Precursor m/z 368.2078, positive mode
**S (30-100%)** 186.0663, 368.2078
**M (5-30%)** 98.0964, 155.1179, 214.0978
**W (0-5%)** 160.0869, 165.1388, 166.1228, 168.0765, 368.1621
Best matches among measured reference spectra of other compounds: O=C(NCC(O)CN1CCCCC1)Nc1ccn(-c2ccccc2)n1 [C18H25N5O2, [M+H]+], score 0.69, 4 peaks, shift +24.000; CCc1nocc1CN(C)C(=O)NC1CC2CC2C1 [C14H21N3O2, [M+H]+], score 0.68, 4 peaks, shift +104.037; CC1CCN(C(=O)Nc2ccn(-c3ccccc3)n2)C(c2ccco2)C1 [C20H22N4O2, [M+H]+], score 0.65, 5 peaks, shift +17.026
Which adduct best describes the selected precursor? [M+H]+
Empirical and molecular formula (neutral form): C20H25N5O2
Formula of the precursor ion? C20H26N5O2+
Fragment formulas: 214.0978 C12H12N3O+, 186.0663 C10H8N3O+, 166.1228 C10H16NO+, 160.0869 C9H10N3+, 155.1179 C8H15N2O+, 98.0964 C6H12N+
Q: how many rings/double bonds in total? 11
Inferred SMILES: Cc1c(C(=O)NC2CCN(C(=O)C3CC3)CC2C)cnn1-c1ccncc1
MS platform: Orbitrap ID-X
Which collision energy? NCE 20
